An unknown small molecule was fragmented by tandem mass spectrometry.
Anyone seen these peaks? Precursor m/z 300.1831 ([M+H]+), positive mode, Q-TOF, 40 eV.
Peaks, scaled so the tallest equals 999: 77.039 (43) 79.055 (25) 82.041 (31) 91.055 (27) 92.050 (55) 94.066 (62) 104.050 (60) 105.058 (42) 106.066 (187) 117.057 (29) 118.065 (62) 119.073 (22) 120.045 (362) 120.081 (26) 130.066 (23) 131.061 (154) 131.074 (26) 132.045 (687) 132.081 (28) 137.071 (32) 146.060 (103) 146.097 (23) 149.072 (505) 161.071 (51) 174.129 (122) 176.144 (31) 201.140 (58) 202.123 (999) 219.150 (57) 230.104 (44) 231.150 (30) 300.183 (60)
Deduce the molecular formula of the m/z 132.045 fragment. C8H6NO+. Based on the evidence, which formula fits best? C16H21N5O. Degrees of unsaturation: 9. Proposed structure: O=C(NCc1c[nH]nn1)c1ccc(N2CCCCCC2)cc1.
